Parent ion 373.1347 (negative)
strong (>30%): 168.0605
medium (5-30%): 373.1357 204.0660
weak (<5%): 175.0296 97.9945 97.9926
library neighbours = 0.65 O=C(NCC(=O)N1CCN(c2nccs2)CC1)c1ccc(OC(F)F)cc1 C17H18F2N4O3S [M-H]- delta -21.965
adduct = [M-H]-
candidate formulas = C18H22N4O3S (+1.9 ppm), C15H29ClF2N2S2 (-2.4 ppm), C22H24ClFO2 (-7.8 ppm), C11H27N4O6PS (+8.2 ppm); 103 CHNOPSFCl formulas within 10 ppm
formula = C18H22N4O3S
fragments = 204.0660 C11H10NO3-; 168.0605 C7H10N3S-
smiles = c1cc(OCC)ccc1C(=O)NCC(=O)N1CCN(c2nccs2)CC1
name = 4-ethoxy-N-{2-oxo-2-[4-(1,3-thiazol-2-yl)piperazin-1-yl]ethyl}benzamide
instrument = Bruker timsTOF Pro 2
collision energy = 20 eV
ccs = 195.1
